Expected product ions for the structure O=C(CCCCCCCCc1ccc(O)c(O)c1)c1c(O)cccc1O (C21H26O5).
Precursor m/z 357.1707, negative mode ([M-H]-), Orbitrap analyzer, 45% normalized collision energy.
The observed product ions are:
HIGH (> 30 %) | 109.0289 [C6H5O2-] 247.1330 [C15H19O3-]
MID (5–30 %) | 357.1699 [C21H25O5-]
LOW (≤ 5 %) | 289.1437 313.1800 [C20H25O3-]
